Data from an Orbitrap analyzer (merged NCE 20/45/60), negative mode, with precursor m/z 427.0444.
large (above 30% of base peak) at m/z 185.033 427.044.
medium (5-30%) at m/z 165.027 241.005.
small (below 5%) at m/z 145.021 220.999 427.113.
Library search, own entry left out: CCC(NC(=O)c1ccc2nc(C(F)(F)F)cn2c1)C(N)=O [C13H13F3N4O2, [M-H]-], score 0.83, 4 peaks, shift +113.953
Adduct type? [M-H]-
Which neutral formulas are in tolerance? C11H16ClF2N8O2PS (+1.3 ppm), C18H10F6N4S (-3.2 ppm), C18H10F2N6O3S (+3.2 ppm); 165 CHNOPSFCl formulas within 5 ppm
Which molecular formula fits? C18H10F6N4S
Which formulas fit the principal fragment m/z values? 241.005 C10H4F3N2S-, 185.033 C8H4F3N2-, 165.027 C8H3F2N2-
Report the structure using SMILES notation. FC(F)(F)c1ccc(Nc2nc(-c3c(C(F)(F)F)nc4ccccn34)cs2)cc1
What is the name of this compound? Antitumor Compound 1
